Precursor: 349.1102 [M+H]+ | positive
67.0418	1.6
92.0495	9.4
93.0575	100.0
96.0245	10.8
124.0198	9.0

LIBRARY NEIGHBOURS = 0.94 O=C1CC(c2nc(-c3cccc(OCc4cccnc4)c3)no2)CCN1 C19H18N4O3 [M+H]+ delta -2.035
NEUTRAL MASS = 348.1023
CANDIDATE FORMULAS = C19H13FN4O2 (+1.9 ppm), C9H14F2N10OS (-3.3 ppm), C14H19F2N2O4P (-6.1 ppm), C13H17F5O5 (+9.5 ppm); 104 CHNOPSFCl formulas within 10 ppm
FORMULA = C19H13FN4O2
SMILES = Fc1cncc(-c2nc(-c3cccc(OCc4cccnc4)c3)no2)c1
INSTRUMENT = Bruker timsTOF Pro 2
COLLISION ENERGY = 40 eV
CCS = 193.5
